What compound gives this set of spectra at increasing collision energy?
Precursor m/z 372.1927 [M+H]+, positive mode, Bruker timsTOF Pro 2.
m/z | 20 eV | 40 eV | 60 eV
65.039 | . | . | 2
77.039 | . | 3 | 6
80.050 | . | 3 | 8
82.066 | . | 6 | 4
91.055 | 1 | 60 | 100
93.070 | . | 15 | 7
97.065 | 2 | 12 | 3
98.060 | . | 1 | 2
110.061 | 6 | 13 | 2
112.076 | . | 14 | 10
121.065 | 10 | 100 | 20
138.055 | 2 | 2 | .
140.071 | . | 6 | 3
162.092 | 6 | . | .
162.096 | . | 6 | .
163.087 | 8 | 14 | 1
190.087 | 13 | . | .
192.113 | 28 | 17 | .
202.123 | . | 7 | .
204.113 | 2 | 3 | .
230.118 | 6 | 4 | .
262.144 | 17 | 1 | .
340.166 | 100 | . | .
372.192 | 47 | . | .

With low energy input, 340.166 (C19H22N3O3+) is the prominent product ion; with high energy input, 91.055 (C7H7+) is.
FRAGMENTS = 340.166 C19H22N3O3+, 262.144 C15H20NO3+, 192.113 C10H14N3O+, 190.087 C11H12NO2+, 163.087 C9H11N2O+, 121.065 C8H9O+, 112.076 C6H10NO+, 110.061 C6H8NO+
FORMULA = C20H25N3O4
SMILES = COC1(c2nc(C3CC3)no2)CCN(C(=O)COc2ccccc2C)CC1
